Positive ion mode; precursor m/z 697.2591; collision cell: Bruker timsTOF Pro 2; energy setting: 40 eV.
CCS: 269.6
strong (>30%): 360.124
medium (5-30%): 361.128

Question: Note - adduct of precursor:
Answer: [2M+Na]+
Question: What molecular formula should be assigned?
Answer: C17H23NO4S
Question: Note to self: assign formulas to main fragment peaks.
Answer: 360.124 C17H23NNaO4S+
